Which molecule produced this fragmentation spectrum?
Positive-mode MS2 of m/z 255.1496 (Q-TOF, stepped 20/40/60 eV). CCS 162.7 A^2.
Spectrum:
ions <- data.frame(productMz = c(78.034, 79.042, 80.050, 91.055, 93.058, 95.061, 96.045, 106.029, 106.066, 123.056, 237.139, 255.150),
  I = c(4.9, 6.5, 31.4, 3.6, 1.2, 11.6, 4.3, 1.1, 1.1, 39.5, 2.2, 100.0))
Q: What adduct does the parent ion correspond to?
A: [M+H]+
Q: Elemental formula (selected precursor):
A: C16H19N2O+
Q: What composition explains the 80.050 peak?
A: C5H6N+
Q: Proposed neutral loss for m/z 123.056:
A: C10H12
Q: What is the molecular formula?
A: C16H18N2O
Q: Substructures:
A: amide; benzene ring; pyridine
Q: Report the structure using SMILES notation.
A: CC(CCc1ccccc1)NC(=O)c1ccncc1
